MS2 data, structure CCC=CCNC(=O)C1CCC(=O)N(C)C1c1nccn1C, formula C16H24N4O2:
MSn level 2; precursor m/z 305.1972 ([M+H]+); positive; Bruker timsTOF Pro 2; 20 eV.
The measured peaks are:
#1 moz: 112.0764 I: 6 assignment: C6H10NO+
#2 moz: 124.0874 I: 5 assignment: C6H10N3+
#3 moz: 163.0872 I: 24 assignment: C9H11N2O+
#4 moz: 189.0667 I: 8 assignment: C10H9N2O2+
#5 moz: 194.1298 I: 98 assignment: C10H16N3O+
#6 moz: 220.1090 I: 76 assignment: C11H14N3O2+
#7 moz: 274.1559 I: 36 assignment: C15H20N3O2+
#8 moz: 305.1981 I: 100 assignment: C16H25N4O2+
